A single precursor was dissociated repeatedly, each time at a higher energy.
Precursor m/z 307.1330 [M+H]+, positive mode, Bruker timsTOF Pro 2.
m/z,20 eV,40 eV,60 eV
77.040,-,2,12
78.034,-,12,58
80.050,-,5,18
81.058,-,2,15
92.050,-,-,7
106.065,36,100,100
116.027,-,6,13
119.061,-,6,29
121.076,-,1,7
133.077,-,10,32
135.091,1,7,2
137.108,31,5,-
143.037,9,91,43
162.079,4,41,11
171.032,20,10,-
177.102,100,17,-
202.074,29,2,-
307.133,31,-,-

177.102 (C10H13N2O+) dominates at low energy and 106.065 (C7H8N+) at high energy.
{"formula": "C15H19ClN4O", "smiles": "Cc1nn(CC(=O)N(C)C(C)c2ccccn2)c(C)c1Cl"}
